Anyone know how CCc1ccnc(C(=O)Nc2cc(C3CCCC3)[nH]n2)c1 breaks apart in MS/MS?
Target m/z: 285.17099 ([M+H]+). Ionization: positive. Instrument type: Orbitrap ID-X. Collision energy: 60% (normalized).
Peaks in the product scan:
intense [over 30%] | 124.07515
moderate [5 to 30%] | 79.05373	106.06461 [C7H8N+]	267.16016 [C16H19N4+]
faint [up to 5%] | 77.03809 [C6H5+]	95.04862
